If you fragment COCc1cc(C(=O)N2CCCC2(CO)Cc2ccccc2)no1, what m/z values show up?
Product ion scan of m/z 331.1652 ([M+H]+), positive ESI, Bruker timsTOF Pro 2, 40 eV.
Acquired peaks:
strong (>30%): 91.0545 97.0650 129.0703 131.0863 140.0349
medium (5-30%): 79.0542 84.0805 115.0561 128.0622 142.0781 157.1011
CCS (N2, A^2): 177.1
